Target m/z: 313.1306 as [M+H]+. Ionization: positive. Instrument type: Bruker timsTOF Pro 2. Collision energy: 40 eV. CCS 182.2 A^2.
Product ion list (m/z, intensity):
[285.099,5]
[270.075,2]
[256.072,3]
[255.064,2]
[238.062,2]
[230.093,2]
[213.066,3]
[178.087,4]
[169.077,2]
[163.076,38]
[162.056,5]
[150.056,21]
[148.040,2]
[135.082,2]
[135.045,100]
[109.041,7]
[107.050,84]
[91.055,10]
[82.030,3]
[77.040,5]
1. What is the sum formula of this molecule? C16H16N4O3
2. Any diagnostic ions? 91.055 = benzyl/tropylium; 77.040 = phenyl
3. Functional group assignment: ester, benzene ring, pyrimidine
4. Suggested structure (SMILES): CCOC(=O)c1ccc(CNc2ncnc3onc(C)c23)cc1
